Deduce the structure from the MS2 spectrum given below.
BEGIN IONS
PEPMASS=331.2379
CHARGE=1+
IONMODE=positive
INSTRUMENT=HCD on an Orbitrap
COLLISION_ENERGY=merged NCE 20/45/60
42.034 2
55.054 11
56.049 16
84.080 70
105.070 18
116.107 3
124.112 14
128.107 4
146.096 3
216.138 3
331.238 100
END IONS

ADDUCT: [M+H]+
FORMULA: C20H30N2O2
SMILES: COC1CCN(C2CCN(C(=O)Cc3cccc(C)c3)CC2)CC1
